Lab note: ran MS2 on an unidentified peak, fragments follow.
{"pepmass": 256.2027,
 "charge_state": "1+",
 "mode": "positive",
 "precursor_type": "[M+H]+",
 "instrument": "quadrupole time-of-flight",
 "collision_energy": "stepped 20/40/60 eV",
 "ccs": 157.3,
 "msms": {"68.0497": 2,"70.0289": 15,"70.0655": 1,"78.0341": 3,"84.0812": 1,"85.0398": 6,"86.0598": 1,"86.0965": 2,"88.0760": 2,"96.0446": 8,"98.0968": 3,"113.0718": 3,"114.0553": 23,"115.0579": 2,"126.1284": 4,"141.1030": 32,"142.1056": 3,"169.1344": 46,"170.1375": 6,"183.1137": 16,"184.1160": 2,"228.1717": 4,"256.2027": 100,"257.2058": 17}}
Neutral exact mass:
255.1947
Determine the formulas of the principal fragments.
169.1344 C9H17N2O+; 141.1030 C7H13N2O+; 114.0553 C5H8NO2+
Composition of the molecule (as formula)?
C13H25N3O2
Does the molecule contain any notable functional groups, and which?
tertiary amine, urea, morpholine, pyrrolidine
Inferred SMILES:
CCN(CC)C1CCN(C(=O)N2CCOCC2)C1
